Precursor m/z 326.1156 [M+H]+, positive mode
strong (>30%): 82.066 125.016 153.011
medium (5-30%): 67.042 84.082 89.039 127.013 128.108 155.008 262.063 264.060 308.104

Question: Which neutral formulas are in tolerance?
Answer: C16H20ClNO4 (+0.7 ppm), C15H12FN7O (-1.3 ppm), C17H15F4NO (-2.0 ppm), C9H16F5N3O4 (+6.8 ppm); 56 CHNOPSFCl formulas within 10 ppm
Question: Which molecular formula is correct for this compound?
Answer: C16H20ClNO4
Question: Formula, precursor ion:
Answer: C16H21ClNO4+
Question: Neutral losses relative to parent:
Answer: H2O (water) to 308.104
Question: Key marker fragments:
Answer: 125.016 = chlorobenzyl
Question: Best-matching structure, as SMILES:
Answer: c12cc(Cl)ccc1OCC2C(=O)NCC1(O)CC(OCC)C1
Question: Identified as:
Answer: 5-chloro-N-[(3-ethoxy-1-hydroxycyclobutyl)methyl]-2,3-dihydro-1-benzofuran-3-carboxamide
Question: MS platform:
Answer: Bruker timsTOF Pro 2
Question: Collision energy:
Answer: stepped 20/40/60 eV
Question: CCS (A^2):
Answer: 175.8
